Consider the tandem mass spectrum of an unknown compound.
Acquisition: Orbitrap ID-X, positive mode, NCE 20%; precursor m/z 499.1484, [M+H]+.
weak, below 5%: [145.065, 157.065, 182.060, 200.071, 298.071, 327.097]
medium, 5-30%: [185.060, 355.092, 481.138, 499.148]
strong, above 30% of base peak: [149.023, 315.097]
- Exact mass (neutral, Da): 498.1427
- Formula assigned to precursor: C28H23N2O7+
- MS2 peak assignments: 481.138 C28H21N2O6+, 355.092 C18H15N2O6+, 315.097 C16H15N2O5+, 185.060 C12H9O2+, 149.023 C8H5O3+
- Determine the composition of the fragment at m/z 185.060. C12H9O2+
- Mass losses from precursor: H2O (water) to 481.138
- Formula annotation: C28H22N2O7
- Hydrogen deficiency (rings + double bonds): 19
- Detected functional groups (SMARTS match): ester; amide; methoxy; benzene ring
- Proposed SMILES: COc1cc(C=NNC(=O)COc2cccc3ccccc23)ccc1OC(=O)c1ccc2c(c1)OCO2
